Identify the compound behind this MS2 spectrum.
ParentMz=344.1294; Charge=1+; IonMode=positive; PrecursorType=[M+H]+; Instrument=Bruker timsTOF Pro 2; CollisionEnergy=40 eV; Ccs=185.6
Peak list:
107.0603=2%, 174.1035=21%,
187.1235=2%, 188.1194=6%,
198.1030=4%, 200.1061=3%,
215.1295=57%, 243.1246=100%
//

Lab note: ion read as [M+H]+, so M = 344.1294 - 1.0073 = 343.1221 Da.
Within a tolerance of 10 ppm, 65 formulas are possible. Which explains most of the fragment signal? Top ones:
C10H20F2N5O4P +0.1 ppm, 100%
C9H16F3N7O4 +1.6 ppm, 100%
C15H17N7OS +1.7 ppm, 100%
C12H15F2N7O3 +4.9 ppm, 100%
Fragment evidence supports C15H17N7OS and C9H16F3N7O4 equally; accepted formula C15H17N7OS at +1.7 ppm with RDBE 11.
Fragment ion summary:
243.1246 C13H15N4O+, loss of C2H3N3S
215.1295 C12H15N4+, loss of C3H3N3OS
198.1030 C12H12N3+, loss of C3H6N4OS
Taken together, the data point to Cc1cc(C)nc(-n2nc(C)c(CC(=O)Nc3nncs3)c2C)n1 (C15H17N7OS).
